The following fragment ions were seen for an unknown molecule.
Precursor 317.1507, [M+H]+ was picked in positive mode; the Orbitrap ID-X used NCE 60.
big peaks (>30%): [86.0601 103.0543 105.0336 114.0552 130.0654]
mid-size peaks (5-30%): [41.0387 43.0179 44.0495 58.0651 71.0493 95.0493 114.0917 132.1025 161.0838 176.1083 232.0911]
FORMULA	C17H20N2O4
SMILES	O=C(Cc1cc(-c2ccccc2)on1)N1CCOCC1CCO
